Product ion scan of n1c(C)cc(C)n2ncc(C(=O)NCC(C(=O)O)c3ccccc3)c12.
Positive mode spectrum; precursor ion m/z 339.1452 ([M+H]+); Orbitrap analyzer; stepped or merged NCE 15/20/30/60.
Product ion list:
78.0335 (5), 103.0538 (3), 119.0600 (3), 146.0709 (5), 164.0815 (6), 174.0662 (45), 192.0766 (100), 203.0928 (4), 321.1347 (7), 339.1448 (16)
